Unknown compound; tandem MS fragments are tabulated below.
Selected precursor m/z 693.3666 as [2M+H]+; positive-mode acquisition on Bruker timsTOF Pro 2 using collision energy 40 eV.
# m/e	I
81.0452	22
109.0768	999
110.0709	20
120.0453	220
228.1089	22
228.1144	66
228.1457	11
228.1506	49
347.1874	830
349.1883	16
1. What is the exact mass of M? 346.1794
2. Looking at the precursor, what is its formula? C42H45N8O2+
3. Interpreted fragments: 347.1874 C21H23N4O+; 120.0453 C7H6NO+; 109.0768 C6H9N2+
4. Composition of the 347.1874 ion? C21H23N4O+
5. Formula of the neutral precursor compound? C21H22N4O
6. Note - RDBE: 13
7. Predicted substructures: amide, aniline nitrogen, benzene ring, imidazole
8. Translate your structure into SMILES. CCn1ccnc1CNc1ccc(C(=O)N2CCc3ccccc32)cc1
